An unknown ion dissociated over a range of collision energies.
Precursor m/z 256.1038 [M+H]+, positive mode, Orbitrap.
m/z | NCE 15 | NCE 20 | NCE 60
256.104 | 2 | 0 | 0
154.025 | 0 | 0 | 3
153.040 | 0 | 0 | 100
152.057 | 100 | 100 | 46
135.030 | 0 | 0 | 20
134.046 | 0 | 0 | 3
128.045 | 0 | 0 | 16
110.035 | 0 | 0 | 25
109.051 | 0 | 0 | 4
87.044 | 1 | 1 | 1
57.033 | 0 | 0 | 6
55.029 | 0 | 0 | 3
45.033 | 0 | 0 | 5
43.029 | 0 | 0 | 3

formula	C9H13N5O4
np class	Alkaloids > Pseudoalkaloids > pteridine alkaloids
name	Ganciclovir
smiles	Nc1nc(=O)c2ncn(COC(CO)CO)c2[nH]1
reported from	Homo sapiens, Acremonium persicinum
